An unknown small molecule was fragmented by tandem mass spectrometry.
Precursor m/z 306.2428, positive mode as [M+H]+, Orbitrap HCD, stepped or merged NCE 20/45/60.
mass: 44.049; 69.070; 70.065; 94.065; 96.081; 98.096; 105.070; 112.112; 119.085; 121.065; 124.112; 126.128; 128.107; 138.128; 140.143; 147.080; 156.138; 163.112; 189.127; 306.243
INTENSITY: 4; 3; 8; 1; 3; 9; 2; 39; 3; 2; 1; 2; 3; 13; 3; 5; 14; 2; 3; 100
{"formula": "C19H31NO2", "name": "1-(2-isopropyl-5-methylphenoxy)-3-(4-methyl-1-piperidinyl)-2-propanol", "smiles": "Cc1ccc(C(C)C)c(OCC(O)CN2CCC(C)CC2)c1"}
